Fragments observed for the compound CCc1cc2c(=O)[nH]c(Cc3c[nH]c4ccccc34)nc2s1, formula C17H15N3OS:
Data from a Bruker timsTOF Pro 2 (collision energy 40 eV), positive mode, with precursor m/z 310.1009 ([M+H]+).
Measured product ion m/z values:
- Major (> 30 %): 130.0656	166.0327	193.0437
- Moderate (5–30 %): 150.0376	163.0325	178.0200
- Minor (≤ 5 %): 117.0574	152.0156	154.0323	164.0167	181.0432	195.0393	310.1010
CCS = 172.0
